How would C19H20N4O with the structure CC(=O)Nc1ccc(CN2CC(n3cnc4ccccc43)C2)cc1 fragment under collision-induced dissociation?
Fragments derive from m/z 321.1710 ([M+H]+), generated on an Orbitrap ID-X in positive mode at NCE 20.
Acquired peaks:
high (over 30%):
148.0755 321.1706
mid (5 to 30%):
174.1025 203.1177
low (up to 5%):
106.0651
